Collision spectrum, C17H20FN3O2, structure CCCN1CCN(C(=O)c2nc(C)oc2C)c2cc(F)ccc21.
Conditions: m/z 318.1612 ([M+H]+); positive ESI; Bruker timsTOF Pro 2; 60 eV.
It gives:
165.0831  100.0
82.0298  42.5
124.0399  39.8
150.0595  28.7
137.0522  27.4
164.0751  16.7
124.0561  13.9
149.0522  13.5
CCS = 171.7
